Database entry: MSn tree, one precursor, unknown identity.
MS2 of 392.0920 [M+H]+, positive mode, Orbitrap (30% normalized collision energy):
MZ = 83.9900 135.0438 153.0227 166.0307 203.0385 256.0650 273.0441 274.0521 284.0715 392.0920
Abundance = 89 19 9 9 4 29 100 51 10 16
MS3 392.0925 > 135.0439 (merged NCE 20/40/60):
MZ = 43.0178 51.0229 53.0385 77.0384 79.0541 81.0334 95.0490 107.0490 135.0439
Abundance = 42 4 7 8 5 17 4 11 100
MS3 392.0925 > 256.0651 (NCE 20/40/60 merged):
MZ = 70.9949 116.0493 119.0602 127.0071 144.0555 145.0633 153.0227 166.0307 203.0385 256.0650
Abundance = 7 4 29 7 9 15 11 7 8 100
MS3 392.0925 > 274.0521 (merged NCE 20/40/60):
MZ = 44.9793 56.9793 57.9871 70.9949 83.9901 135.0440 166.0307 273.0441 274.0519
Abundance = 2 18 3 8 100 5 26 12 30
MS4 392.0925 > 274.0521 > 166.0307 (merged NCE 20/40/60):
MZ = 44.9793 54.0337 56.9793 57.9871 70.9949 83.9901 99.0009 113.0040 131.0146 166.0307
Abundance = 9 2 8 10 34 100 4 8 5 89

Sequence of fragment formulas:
C18H14N7O2S+ -(C10H7N7S)-> C8H7O2+
C18H14N7O2S+ -(C6H4N3)-> C12H10N4O2S+ -(C6H4O2)-> C6H6N4S+
Molecular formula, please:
C18H13N7O2S
Q: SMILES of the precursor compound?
C(c1nnc2sc(C3COc4ccccc4O3)nn12)n1nnc2ccccc21
